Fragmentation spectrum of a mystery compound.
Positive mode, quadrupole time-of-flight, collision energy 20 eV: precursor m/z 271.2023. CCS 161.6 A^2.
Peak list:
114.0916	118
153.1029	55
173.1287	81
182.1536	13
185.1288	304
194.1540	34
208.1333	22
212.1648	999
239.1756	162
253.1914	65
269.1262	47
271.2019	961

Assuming [M+H]+, subtracting the adduct gives 271.2023 - 1.0073 = 270.1950 Da for the neutral.
Q: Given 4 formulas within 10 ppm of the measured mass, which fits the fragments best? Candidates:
C14H26N2O3 +2.5 ppm, 93%
C12H23FN6 -6.7 ppm, 0%
C14H26F4 -7.6 ppm, 0%
C7H23FN8O2 +8.2 ppm, 3%
Highest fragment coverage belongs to C14H26N2O3, which deviates by +2.5 ppm and has RDBE 3.
Sub-formulas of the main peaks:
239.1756 C13H23N2O2+, loss of methanol (CH4O)
212.1648 C12H22NO2+, loss of C2H5NO
185.1288 C9H17N2O2+, loss of C5H10O
173.1287 C8H17N2O2+, loss of C6H10O
114.0916 C6H12NO+, loss of C8H15NO2
The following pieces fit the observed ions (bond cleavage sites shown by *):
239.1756 *CC1(C(=O)NC)CCCN1CCC1(O)CCC1
212.1648 *C1(COC)CCCN1CCC1(O)CCC1
185.1288 *CN1CCCC1(COC)C(=O)NC
173.1287 *N1CCCC1(COC)C(=O)NC
ID: CNC(=O)C1(COC)CCCN1CCC1(O)CCC1  FORMULA: C14H26N2O3
